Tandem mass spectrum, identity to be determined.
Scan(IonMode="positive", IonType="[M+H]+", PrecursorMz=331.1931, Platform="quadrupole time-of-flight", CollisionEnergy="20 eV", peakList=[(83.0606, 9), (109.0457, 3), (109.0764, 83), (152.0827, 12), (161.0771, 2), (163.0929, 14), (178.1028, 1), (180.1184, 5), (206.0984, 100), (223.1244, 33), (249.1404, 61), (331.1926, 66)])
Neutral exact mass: 330.1856. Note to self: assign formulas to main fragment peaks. 249.1404 C14H18FN2O+, 206.0984 C12H13FNO+, 109.0764 C6H9N2+. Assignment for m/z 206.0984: C12H13FNO+. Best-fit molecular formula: C18H23FN4O. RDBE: 9. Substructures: urea; benzene ring; pyrrolidine; pyrazole; aryl fluoride. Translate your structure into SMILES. CC(NC(=O)N1CCC(Cc2ccc(F)cc2)C1)c1cnn(C)c1.
